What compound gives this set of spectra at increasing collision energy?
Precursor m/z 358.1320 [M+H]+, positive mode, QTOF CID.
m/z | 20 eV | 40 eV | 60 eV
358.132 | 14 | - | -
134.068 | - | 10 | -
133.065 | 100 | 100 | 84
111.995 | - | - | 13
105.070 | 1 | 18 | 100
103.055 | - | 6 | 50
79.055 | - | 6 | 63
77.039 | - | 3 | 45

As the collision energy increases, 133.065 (C9H9O+) gives way to 105.070 (C8H9+) as the dominant ion.
Major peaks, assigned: 133.065 C9H9O+, 111.995 C5H3ClN+, 105.070 C8H9+, 103.055 C8H7+, 79.055 C6H7+, 77.039 C6H5+. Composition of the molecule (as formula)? C19H20ClN3O2. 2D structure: c1(Cl)ccc(C(=O)N2CCN(C(=O)c3ccc(CC)cc3)CC2)nc1.
